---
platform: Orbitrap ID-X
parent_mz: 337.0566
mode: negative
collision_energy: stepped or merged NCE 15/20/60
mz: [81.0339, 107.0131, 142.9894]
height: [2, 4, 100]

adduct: [M-H]-
candidate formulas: C13H16F2O6S (+0.9 ppm), C13H14ClF3N2O3 (-1.9 ppm), C12H11F5N4S (+4.2 ppm); 54 CHNOPSFCl formulas within 5 ppm
formula: C13H14ClF3N2O3
precursor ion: C13H13ClF3N2O3-
smiles: CCC(C)NC(=O)NC1(C(F)(F)F)Oc2ccc(Cl)cc2O1
